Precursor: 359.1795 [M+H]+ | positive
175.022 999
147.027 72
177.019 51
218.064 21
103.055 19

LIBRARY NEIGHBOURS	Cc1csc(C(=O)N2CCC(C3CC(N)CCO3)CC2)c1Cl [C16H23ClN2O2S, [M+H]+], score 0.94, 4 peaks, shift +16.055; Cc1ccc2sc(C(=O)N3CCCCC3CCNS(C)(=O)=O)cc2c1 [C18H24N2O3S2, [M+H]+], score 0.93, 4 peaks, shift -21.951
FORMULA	C20H26N2O2S
PRECURSOR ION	C20H27N2O2S+
SMILES	Cc1ccc2sc(C(=O)N3CCN(C4CCOCC4)CC3C)cc2c1
NAME	(2R)-2-methyl-1-(5-methyl-1-benzothiophene-2-carbonyl)-4-(oxan-4-yl)piperazine
INSTRUMENT	Bruker timsTOF Pro 2
COLLISION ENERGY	40 eV
CCS	194.5
